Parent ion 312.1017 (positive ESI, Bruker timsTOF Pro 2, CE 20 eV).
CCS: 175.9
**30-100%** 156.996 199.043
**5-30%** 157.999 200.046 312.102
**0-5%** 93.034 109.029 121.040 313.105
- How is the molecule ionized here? [M+H]+
- State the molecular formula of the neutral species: C13H17N3O4S
- Which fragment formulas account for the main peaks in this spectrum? 199.043 C9H11O3S+; 156.996 C6H5O3S+; 93.034 C6H5O+
- Rings/DBs: 7
- Structure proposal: CCc1nnc(NS(=O)(=O)c2ccc(OC(C)C)cc2)o1
- Assigned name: N-(5-ethyl-1,3,4-oxadiazol-2-yl)-4-(propan-2-yloxy)benzene-1-sulfonamide
